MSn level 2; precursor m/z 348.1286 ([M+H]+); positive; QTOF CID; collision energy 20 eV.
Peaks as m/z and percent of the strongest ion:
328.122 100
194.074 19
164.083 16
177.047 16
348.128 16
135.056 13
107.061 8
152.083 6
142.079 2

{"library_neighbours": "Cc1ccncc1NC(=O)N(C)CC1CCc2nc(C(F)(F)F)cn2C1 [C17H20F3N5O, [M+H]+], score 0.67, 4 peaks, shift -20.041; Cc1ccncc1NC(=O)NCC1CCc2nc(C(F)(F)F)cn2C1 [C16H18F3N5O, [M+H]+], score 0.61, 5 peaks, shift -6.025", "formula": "C18H19ClFN3O", "fragments": "328.122 C18H19ClN3O+; 164.083 C8H10N3O+; 152.083 C7H10N3O+; 135.056 C7H7N2O+", "neutral_losses": "FH (hydrogen fluoride) to 328.122", "smiles": "CC(C(=O)N1CCC(F)(c2ccccc2Cl)CC1)c1ncccn1", "name": "1-[4-(2-chlorophenyl)-4-fluoropiperidin-1-yl]-2-(pyrimidin-2-yl)propan-1-one"}
